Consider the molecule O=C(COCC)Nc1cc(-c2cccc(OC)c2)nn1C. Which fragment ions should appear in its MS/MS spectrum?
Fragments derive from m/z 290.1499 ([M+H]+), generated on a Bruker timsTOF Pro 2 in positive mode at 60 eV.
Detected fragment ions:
big peaks, above 30% of base peak: 145.0760; 146.0699; 159.0884; 161.0953; 172.0870; 173.0707; 173.0951; 187.0871; 188.0918
mid-size peaks, 5-30%: 77.0390; 189.0903
